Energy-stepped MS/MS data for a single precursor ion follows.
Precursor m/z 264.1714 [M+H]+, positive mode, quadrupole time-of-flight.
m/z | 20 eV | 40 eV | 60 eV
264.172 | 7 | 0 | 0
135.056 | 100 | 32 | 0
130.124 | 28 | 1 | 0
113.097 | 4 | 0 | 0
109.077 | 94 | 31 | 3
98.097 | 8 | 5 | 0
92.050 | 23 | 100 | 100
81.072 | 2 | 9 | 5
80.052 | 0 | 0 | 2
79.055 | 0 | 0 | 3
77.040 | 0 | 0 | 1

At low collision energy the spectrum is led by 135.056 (C7H7N2O+); at high energy, 92.050 (C6H6N+) takes over.
FRAGMENTS: 135.056 C7H7N2O+; 130.124 C7H16NO+; 109.077 C6H9N2+; 92.050 C6H6N+
FORMULA: C14H21N3O2
SMILES: COC1CCCCC1NC(=O)NCc1ccccn1
